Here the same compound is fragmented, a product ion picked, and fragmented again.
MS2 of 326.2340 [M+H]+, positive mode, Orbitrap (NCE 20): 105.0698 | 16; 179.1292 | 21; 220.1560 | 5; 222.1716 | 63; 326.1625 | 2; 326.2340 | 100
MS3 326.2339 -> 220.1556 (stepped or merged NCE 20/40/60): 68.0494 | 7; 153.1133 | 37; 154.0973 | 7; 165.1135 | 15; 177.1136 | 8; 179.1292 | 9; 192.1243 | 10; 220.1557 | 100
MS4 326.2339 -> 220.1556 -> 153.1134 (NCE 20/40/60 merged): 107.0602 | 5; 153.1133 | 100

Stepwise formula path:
C19H28N5+ -(C8H10)-> C11H18N5+ -(C4H5N)-> C7H13N4+
formula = C19H27N5
smiles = Cc1cc(N(C)C)nc(N2CCN(C(C)c3ccccc3)CC2)n1
